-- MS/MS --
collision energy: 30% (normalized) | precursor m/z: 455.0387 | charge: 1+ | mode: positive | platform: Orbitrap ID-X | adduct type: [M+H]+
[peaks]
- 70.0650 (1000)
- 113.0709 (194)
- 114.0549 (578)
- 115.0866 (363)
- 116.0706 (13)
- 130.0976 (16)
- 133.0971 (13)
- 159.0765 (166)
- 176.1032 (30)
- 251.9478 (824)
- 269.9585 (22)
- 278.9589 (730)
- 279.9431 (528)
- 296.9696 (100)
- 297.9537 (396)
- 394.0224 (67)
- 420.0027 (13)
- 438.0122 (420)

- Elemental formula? C17H19BrN4O4S
- Structure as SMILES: NC(=O)NCCCC(NC(=O)Cc1csc(-c2cccc(Br)c2)n1)C(=O)O
